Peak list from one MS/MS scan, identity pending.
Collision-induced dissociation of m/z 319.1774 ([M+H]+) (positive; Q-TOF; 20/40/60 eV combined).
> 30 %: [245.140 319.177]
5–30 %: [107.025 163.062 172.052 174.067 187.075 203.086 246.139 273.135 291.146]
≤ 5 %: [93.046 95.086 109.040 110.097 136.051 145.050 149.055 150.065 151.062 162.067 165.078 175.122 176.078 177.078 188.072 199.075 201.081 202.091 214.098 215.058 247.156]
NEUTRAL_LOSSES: C2H4 (ethylene) to 291.146, C3H6O2 (C3H6O2 (methyl acetate or propionic acid)) to 245.140
Determine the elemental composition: C16H22N4O3
Elucidated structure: CCOC(=O)C1(C(C)C)CCN(c2ncnc3onc(C)c23)C1
